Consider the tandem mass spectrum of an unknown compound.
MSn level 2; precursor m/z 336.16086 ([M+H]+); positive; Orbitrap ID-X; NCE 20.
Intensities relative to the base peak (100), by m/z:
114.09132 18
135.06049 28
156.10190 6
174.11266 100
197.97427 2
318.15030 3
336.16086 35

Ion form [M+H]+; neutral M computed as 336.16086 - 1.0073 = 335.1536.
Of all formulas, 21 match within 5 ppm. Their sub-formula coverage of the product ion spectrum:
C18H22FNO4 +0.9 ppm, 99%
C8H20F3N7O4 +2.1 ppm, 95%
C12H23FN5O3P +4.0 ppm, 97%
C8H23F2N7O3S -4.6 ppm, 93%
Chosen: C18H22FNO4. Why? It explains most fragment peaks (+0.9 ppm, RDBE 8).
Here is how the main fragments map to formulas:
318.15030 C18H21FNO3+, loss of water (H2O)
174.11266 C8H16NO3+, loss of C10H7FO
156.10190 C8H14NO2+, loss of C10H9FO2
135.06049 C9H8F+, loss of C9H15NO4
114.09132 C6H12NO+, loss of C12H11FO3
Record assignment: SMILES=O=C(O)CCN(CC1CCCO1)C(=O)C1CCc2cc(F)ccc21; formula=C18H22FNO4
